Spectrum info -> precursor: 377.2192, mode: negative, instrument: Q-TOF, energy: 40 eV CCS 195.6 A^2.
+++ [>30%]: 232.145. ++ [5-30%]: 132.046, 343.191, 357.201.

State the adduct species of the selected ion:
[M+HCOO]-
Monoisotopic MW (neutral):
332.2212
Can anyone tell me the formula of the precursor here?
C19H29N4O4-
Which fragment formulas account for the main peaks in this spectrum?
232.145 C13H18N3O-; 132.046 C8H6NO-
Which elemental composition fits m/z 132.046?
C8H6NO-
Identify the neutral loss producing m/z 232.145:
C6H11NO3
Formula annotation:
C18H28N4O2
Unsaturation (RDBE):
7
Structural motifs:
amide, urea, pyridine, piperidine
Molecular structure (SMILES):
CC(C)(C)NC(=O)N1CCC(NC(=O)CCc2ccncc2)CC1
